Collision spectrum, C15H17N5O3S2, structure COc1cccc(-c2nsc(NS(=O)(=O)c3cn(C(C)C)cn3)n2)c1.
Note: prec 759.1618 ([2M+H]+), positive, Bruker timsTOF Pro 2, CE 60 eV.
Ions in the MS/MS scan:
large (over 30%): 173.0391 | medium (5 to 30%): 111.0927 [C6H11N2+], 130.9910 [C3H3N2O2S+], 191.0486, 208.0542 [C9H10N3OS+], 270.0001 [C9H8N3O3S2+]
Ion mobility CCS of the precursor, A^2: 294.5
